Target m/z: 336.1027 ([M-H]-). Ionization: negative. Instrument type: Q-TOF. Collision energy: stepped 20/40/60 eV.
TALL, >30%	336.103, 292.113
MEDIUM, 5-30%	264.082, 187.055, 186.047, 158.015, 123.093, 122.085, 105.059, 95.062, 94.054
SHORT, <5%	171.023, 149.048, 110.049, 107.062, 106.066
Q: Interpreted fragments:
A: 292.113 C14H18N3O2S-, 264.082 C12H14N3O2S-, 158.015 C5H6N2O2S-, 105.059 C7H7N-, 95.062 C5H7N2-
Q: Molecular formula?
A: C15H19N3O4S
Q: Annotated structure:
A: CCn1nc(C)c(S(=O)(=O)Nc2ccc(C(=O)O)c(C)c2)c1C
